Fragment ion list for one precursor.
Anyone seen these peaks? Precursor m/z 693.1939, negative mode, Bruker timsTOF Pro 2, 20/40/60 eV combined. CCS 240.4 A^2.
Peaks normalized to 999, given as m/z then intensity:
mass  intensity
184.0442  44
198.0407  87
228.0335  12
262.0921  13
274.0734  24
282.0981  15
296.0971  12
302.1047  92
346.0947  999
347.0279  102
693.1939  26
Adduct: [2M-H]-
Neutral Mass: 347.1003
Precursor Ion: C30H37F4N2O8S2-
Fragments: 198.0407 C6H10F2NO2S-, 184.0442 C8H10NO2S-
Formula: C15H19F2NO4S
Rdbe: 6
Groups: carboxylic acid; sulfonamide; benzene ring
Smiles: c1(CCC(=O)O)ccc(S(=O)(=O)NCC2C(C)(C)C2(F)F)cc1
